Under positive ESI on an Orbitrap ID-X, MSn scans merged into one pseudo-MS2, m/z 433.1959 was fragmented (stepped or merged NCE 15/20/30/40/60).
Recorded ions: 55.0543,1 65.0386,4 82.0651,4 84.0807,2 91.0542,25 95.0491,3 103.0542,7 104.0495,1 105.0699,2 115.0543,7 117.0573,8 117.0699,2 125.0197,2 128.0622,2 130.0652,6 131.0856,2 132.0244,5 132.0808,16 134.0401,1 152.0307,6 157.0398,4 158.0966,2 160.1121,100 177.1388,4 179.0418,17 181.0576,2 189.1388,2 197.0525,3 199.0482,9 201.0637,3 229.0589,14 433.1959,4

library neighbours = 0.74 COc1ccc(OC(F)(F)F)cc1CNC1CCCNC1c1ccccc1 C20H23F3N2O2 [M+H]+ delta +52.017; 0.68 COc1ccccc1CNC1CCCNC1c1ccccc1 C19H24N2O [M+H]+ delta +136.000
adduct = [M+H]+
neutral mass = 432.1885
formula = C21H23F3N6O
precursor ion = C21H24F3N6O+
smiles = COc1ccc(-n2nnnc2C(F)(F)F)cc1CNC1CCCNC1c1ccccc1
name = Vofopitant
